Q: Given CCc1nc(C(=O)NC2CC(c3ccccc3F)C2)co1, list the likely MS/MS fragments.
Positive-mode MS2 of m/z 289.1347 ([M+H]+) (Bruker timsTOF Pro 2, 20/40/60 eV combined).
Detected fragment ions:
109.0459 | 97%; 124.0401 | 21%; 129.0705 | 9%; 133.0459 | 11%; 134.0533 | 17%; 141.0666 | 14%; 149.0771 | 100%; 289.1357 | 9%
